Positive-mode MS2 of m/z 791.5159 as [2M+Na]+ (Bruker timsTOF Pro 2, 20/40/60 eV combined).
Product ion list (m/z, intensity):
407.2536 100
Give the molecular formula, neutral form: C21H32N6O
